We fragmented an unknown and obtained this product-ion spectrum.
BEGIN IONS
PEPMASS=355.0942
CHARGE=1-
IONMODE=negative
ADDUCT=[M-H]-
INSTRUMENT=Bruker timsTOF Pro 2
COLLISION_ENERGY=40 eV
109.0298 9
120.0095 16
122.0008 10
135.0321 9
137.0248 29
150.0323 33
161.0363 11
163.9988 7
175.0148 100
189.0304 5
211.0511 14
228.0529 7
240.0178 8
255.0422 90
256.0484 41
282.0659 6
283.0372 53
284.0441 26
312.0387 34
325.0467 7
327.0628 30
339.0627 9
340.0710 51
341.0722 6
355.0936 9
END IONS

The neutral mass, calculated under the [M-H]- assumption, is 355.0942 + 1.0073 = 356.1015 Da.
A 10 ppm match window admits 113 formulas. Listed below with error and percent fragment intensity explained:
C17H22FO3PS +1.0 ppm, 94%
C18H16N2O6 +1.8 ppm, 99%
C19H12N6O2 -2.0 ppm, 93%
C16H18F2N2O3S +2.4 ppm, 99%
C16H21O7P -2.8 ppm, 93%
Rather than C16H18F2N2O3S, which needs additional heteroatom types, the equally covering C18H16N2O6 is selected (+1.8 ppm, RDBE 12).
Working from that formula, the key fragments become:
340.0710 C17H12N2O6-, loss of a methyl radical (CH3)
312.0387 C15H8N2O6-, loss of C3H7
283.0372 C14H7N2O5-, loss of C4H8O
175.0148 C8H3N2O3-, loss of C10H12O3
150.0323 C8H6O3-, loss of C10H9N2O3
The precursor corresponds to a C18H16N2O6 species with structure COc1cc(C(=O)Nc2ccc3c(c2)oc(=O)n3C)cc2c1OCCO2.
